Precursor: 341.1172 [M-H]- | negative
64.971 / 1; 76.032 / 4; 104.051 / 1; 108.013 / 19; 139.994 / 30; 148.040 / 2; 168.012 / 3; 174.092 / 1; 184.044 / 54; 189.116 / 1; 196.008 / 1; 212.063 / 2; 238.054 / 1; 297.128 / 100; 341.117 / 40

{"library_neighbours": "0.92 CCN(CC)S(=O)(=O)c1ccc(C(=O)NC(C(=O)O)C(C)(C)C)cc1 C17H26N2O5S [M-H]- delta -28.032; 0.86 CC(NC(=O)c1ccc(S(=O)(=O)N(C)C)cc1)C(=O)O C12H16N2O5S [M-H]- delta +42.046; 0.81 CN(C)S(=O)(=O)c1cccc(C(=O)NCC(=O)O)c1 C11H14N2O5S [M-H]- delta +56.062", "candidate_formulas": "C15H22N2O5S (-1.4 ppm), C10H21Cl2FN8 (-1.6 ppm), C15H19FN2O6 (+5.1 ppm); 72 CHNOPSFCl formulas within 10 ppm", "formula": "C15H22N2O5S", "fragments": "297.128 C14H21N2O3S-, 184.044 C8H10NO2S-, 139.994 C6H4O2S-, 108.013 C2H6NO2S-, 76.032 C6H4-", "smiles": "CN(C)S(=O)(=O)c1ccc(C(=O)NC(C(=O)O)C(C)(C)C)cc1", "name": "(2S)-2-{[4-(dimethylsulfamoyl)phenyl]formamido}-3,3-dimethylbutanoic acid", "instrument": "Bruker timsTOF Pro 2", "collision_energy": "20/40/60 eV combined", "ccs": "187.4"}
